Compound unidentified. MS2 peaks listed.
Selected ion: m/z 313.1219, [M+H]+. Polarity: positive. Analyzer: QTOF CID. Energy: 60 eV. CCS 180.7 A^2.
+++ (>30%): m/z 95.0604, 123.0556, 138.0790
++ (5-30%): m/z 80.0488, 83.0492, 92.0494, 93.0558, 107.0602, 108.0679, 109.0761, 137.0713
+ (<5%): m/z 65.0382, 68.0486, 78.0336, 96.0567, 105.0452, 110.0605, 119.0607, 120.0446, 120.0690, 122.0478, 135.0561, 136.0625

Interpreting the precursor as [M+H]+ gives M = 313.1219 - 1.0073, i.e. 312.1146 Da.
50 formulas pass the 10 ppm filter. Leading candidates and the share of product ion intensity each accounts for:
C14H20N2O4S +0.8 ppm, 100%
C17H17ClN4 +1.4 ppm, 100%
C18H12N6 +7.3 ppm, 100%
Coverage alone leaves C14H20N2O4S and C18H12N6 tied. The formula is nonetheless C14H20N2O4S (+0.8 ppm, RDBE 6).
Fragment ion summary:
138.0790 C7H10N2O+, loss of C7H11O3S
109.0761 C6H9N2+, loss of C8H12O4S
108.0679 C6H8N2+, loss of C8H13O4S
92.0494 C6H6N+, loss of C8H15NO4S
83.0492 C5H7O+, loss of C9H14N2O3S
Candidate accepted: CCS(=O)(=O)Nc1ccc(NC(=O)C2CC2C)cc1OC, C14H20N2O4S.
